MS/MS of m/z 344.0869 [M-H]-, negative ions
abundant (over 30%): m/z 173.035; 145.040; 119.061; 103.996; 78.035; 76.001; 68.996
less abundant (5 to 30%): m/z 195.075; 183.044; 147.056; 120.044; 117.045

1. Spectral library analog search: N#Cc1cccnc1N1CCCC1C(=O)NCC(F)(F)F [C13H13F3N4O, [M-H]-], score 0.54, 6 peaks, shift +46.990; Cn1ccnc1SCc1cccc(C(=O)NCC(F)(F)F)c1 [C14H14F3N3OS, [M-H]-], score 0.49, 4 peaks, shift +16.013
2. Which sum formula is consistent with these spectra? C14H14F3N3O4
3. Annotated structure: N(CC(F)(F)F)C(=O)C1CCCN1C(=O)c1ccc(C(=O)O)cn1
4. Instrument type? Bruker timsTOF Pro 2
5. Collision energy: 60 eV
6. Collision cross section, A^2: 180.1
